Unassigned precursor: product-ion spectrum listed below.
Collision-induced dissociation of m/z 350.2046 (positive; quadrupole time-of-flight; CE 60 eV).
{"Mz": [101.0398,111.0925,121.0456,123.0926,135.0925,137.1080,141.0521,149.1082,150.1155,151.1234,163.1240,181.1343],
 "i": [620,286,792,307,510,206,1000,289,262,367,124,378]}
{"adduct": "[M+H]+", "formula": "C19H25F2N3O", "smiles": "C(C)(NCC1CCOC1c1c(C)nn(C)c1C)c1cc(F)ccc1F"}
